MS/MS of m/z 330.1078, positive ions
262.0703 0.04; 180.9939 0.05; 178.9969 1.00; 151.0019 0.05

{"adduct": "[M+H]+", "formula": "C17H16FN3OS", "fragments": "262.0703 C14H13FNOS+, 178.9969 C9H4FOS+, 151.0019 C8H4FS+", "rdbe": "11", "name": "1-(5-fluoro-1-benzothiophene-2-carbonyl)-3-(1H-pyrazol-1-yl)piperidine", "smiles": "O=C(c1cc2cc(F)ccc2s1)N1CCCC(n2cccn2)C1", "instrument": "Bruker timsTOF Pro 2", "collision_energy": "40 eV", "ccs": "174.1"}
